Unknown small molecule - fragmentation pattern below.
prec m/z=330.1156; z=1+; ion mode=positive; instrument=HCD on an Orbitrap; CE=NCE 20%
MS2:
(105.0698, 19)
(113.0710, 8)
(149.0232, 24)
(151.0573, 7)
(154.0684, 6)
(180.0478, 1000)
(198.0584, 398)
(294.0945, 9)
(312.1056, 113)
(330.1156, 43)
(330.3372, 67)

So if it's [M+H]+, the molecule itself is 330.1156 - 1.0073 = 329.1083 Da.
5 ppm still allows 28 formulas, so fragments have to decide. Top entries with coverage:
C10H15N7O6 -0.2 ppm, 99%
C18H19NO3S -0.7 ppm, 99%
C13H20ClN5OS +1.9 ppm, 91%
C12H20N5O2PS +2.4 ppm, 91%
C15H20FNO4S -4.2 ppm, 99%
C18H19NO3S or C10H15N7O6? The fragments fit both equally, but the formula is C18H19NO3S (-0.7 ppm, RDBE 10).
Can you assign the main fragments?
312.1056 C18H18NO2S+, loss of water (H2O)
198.0584 C9H12NO2S+, loss of C9H8O
180.0478 C9H10NOS+, loss of C9H10O2
Bond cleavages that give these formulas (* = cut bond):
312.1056 *C(=O)c1c(NC(=O)CCc2ccccc2)sc2c1CCCC2
198.0584 *Nc1sc2c(c1C(=O)O)CCCC2
Everything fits O=C(CCc1ccccc1)Nc1sc2c(c1C(=O)O)CCCC2, a C18H19NO3S molecule.
